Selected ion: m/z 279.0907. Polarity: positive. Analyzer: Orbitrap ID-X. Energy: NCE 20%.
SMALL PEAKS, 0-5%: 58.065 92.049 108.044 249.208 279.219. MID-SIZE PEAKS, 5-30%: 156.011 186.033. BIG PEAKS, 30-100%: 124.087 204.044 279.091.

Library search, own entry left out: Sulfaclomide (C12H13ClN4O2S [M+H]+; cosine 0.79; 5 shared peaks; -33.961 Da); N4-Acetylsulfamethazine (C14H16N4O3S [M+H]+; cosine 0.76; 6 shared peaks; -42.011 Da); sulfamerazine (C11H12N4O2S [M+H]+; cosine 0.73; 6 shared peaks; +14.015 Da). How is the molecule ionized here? [M+H]+. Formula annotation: C12H14N4O2S. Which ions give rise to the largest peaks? 186.033 C6H8N3O2S+, 156.011 C6H6NO2S+, 124.087 C6H10N3+. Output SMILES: Cc1cc(NS(=O)(=O)c2ccc(N)cc2)nc(C)n1. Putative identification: Sulfisomidine.
